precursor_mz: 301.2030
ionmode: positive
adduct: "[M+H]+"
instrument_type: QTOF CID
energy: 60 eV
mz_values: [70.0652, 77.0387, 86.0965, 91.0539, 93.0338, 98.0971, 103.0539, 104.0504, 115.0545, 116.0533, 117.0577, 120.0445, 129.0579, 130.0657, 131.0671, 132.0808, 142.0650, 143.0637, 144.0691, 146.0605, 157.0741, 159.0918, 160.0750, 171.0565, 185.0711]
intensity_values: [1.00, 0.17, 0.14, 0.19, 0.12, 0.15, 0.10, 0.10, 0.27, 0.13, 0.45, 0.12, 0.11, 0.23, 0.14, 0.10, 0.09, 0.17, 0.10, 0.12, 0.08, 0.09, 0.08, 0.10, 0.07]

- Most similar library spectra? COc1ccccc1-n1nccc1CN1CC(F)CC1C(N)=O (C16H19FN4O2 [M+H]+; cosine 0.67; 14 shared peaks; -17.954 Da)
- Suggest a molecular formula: C17H24N4O
- Structurally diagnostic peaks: 77.0387 = phenyl
- Notes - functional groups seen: methoxy, secondary amine, tertiary amine, benzene ring, pyrazole
- SMILES: COc1ccccc1-n1nccc1CNCC1(N(C)C)CC1
